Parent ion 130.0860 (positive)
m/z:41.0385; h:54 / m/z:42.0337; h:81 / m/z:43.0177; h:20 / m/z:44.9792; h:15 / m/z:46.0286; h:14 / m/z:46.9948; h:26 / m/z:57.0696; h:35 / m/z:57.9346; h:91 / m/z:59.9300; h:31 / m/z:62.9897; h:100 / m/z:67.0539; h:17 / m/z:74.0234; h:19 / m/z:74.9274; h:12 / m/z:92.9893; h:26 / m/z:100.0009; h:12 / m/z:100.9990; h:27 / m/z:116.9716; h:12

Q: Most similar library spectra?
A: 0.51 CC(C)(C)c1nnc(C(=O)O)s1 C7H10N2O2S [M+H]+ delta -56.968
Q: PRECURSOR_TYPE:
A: [M+H-H2O]+
Q: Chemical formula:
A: C6H13NO3
Q: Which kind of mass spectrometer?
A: Orbitrap ID-X
Q: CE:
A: NCE 60%
